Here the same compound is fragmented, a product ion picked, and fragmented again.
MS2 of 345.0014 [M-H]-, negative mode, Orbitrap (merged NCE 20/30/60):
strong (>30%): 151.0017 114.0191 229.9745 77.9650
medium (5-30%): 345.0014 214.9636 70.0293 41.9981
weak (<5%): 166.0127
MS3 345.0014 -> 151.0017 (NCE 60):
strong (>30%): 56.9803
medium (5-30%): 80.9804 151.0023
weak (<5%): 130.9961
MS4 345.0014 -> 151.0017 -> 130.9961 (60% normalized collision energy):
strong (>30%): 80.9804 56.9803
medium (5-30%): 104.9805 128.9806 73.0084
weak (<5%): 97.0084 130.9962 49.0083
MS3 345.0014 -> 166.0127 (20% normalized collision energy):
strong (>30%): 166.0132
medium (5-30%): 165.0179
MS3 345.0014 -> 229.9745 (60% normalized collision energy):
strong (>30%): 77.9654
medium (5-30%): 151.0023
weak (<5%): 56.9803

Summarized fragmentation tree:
C12H10FN2O5S2- -(C4H6N2O5S)-> C8H4FS- -(FH)-> C8H3S-
Which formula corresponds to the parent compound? C12H11FN2O5S2
Any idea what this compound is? (2S)-3-carbamoyl-2-(5-fluoro-1-benzothiophene-2-sulfonamido)propanoic acid
Q: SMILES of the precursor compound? NC(=O)CC(NS(=O)(=O)c1cc2cc(F)ccc2s1)C(=O)O
